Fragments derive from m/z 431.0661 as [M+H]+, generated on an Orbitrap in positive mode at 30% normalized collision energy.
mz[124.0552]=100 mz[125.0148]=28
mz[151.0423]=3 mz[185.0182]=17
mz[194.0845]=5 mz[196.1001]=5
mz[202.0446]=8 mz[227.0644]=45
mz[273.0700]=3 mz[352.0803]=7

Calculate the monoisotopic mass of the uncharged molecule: 430.0588
What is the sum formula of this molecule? C18H20ClFN2O3S2
Interpreted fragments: 227.0644 C10H12FN2OS+, 185.0182 C7H6FN2OS+, 124.0552 C7H7FN+
Report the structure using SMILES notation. CS(=O)(=O)N(CC(=O)NCCSCc1cccc(Cl)c1)c1ccc(F)cc1
